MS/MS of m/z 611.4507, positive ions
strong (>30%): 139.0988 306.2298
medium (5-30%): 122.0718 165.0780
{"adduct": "[2M+H]+", "formula": "C16H27N5O", "smiles": "CC(C)CC1(CNC(=O)NCc2nnc3n2CCC3)CCC1", "instrument": "Bruker timsTOF Pro 2", "collision_energy": "stepped 20/40/60 eV", "ccs": "249.0"}
